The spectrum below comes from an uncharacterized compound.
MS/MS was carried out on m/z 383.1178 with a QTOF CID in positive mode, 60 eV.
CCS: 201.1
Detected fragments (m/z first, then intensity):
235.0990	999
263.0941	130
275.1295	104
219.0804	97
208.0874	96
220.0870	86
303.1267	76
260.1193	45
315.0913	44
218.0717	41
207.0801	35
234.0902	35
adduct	[M+H]+
neutral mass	382.1100
precursor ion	C19H19N4O3S+
fragments	315.0913 C15H15N4O2S+, 275.1295 C17H15N4+, 263.0941 C15H11N4O+, 235.0990 C14H11N4+, 220.0870 C14H10N3+, 218.0717 C14H8N3+
formula	C19H18N4O3S
rdbe	13
groups	amide; aniline nitrogen; benzene ring; pyrimidine
smiles	CS(=O)(=O)c1ccc2ncnc(Nc3cccc(NC(=O)C4CC4)c3)c2c1
name	N-{3-[(6-methanesulfonylquinazolin-4-yl)amino]phenyl}cyclopropanecarboxamide
